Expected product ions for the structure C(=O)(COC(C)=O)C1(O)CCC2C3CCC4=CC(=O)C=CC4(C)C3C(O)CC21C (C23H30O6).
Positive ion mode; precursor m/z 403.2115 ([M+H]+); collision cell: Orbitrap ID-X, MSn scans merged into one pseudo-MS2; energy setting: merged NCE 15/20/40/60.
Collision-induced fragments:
STRONG (> 30 %): 147.0804, 289.1588, 307.1694, 121.0647, 385.2012, 171.0805, 43.0178. MEDIUM (5–30 %): 152.0620, 325.1801, 91.0541, 279.1745, 173.0962, 119.0855, 132.0570, 265.1586, 105.0697, 274.1352, 131.0492, 259.1116, 223.1118.
